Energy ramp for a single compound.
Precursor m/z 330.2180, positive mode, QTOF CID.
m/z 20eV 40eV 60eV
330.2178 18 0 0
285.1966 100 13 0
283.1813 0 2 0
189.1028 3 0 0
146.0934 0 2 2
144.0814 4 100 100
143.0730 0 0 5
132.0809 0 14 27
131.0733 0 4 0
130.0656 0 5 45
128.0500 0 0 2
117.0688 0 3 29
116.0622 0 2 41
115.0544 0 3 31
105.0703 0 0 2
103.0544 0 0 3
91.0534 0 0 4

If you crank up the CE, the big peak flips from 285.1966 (C18H25N2O+) to 144.0814 (C10H10N+).
Adduct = [M+H]+
Fragments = 285.1966 C18H25N2O+, 144.0814 C10H10N+, 132.0809 C9H10N+, 130.0656 C9H8N+, 117.0688 C9H9+, 116.0622 C9H8+, 115.0544 C9H7+
Formula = C19H27N3O2
Smiles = NC(=O)C1Cc2ccccc2CN1CC(=O)NCC1CCCCC1
